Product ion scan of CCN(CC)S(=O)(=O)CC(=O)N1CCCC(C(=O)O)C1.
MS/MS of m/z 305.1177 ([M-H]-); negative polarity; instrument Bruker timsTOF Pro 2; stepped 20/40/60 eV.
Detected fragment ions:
79.9565:3[O3S-] 103.9568:21[C2O3S-] 128.0714:59[C6H10NO2-] 140.0713:3[C7H10NO2-] 152.0715:44[C8H10NO2-] 162.0227:27[C5H8NO3S-] 168.0660:4[C8H10NO3-] 176.0389:100[C6H10NO3S-] 232.0282:25[C8H10NO5S-] 305.1177:8[C12H21N2O5S-]
Collision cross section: 190.1
